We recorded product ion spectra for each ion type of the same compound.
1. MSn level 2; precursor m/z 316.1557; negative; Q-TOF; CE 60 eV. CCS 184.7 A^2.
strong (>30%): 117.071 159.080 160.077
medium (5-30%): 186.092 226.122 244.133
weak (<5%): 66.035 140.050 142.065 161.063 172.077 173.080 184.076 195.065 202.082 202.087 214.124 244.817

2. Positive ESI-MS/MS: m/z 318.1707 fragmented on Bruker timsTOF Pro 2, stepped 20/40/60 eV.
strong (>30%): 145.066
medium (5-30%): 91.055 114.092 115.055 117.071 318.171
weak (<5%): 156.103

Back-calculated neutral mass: 317.1630 from 316.1557 as [M-H]-; 317.1634 from 318.1707 as [M+H]+.
Question: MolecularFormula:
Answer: C18H23NO4
Question: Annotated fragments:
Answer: from the [M+H]+ precursor, 145.066 C10H9O+; 117.071 C9H9+; 115.055 C9H7+; 114.092 C6H12NO+; 91.055 C7H7+
Question: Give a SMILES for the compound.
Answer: O=C(O)CCN(CC1CCCO1)C(=O)c1ccc2c(c1)CCC2
